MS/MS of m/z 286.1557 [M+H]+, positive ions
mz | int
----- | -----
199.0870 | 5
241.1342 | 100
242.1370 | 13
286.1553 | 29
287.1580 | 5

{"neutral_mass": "285.1477", "candidate_formulas": "C16H19N3O2 (+2.4 ppm), C10H21F2N3O4 (-5.6 ppm), C12H25ClFNO3 (-8.0 ppm); 20 CHNOPSFCl formulas within 10 ppm", "formula": "C16H19N3O2", "rdbe": "9", "smiles": "CCCOc1cncc(NC(=O)C(N)c2ccccc2)c1", "instrument": "Bruker timsTOF Pro 2", "collision_energy": "20 eV", "ccs": "177.1"}
